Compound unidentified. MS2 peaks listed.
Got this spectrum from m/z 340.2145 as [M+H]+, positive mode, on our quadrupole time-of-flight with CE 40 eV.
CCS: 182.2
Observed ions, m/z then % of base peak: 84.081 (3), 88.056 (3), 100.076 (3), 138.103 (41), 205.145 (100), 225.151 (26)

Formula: C16H26FN5O2
Smiles: CC(C)(C)c1nc(CN2CC(F)CC2C(=O)N2CCOCC2)n[nH]1
Name: 4-[(2S,4R)-1-[(5-tert-butyl-1H-1,2,4-triazol-3-yl)methyl]-4-fluoropyrrolidine-2-carbonyl]morpholine
